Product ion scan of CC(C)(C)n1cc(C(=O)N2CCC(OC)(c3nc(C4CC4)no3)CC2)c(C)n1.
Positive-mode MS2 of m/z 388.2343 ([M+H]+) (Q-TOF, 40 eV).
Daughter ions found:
up to 5%:
224.1402
5 to 30%:
192.1144 / 165.1038
over 30%:
109.0404
